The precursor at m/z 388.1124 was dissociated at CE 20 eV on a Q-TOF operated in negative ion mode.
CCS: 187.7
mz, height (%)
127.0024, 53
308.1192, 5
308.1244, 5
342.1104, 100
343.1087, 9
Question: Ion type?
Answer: [M+HCOO]-
Question: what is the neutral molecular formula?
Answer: C18H18FN3OS
Question: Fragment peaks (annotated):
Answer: 342.1104 C18H17FN3OS-; 127.0024 C6H4FS-
Question: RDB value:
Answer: 11
Question: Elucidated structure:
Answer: CCn1c(CNC(=O)CSc2ccc(F)cc2)nc2ccccc21
